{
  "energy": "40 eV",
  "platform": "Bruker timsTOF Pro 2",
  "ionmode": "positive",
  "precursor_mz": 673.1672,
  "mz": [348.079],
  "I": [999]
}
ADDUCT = [2M+Na]+
FORMULA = C12H10F3N7O
FRAGMENTS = 348.079 C12H10F3N7NaO+
RDBE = 10
